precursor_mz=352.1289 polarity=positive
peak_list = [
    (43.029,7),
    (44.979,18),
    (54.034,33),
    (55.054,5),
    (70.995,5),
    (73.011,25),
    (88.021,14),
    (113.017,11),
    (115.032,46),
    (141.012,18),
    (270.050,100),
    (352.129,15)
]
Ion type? [M+H]+
Best-fit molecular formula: C17H19F2N3OS
Functional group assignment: amide; benzene ring; thiazole; aryl fluoride
Report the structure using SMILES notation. Cc1nc(NC2CCCCC2)sc1C(=O)Nc1ccc(F)cc1F
Library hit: 2-(cyclohexylamino)-N-(2,4-difluorophenyl)-4-methyl-1,3-thiazole-5-carboxamide
Which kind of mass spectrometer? Orbitrap ID-X, MSn scans merged into one pseudo-MS2
Energy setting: NCE 20/40/45/60 merged
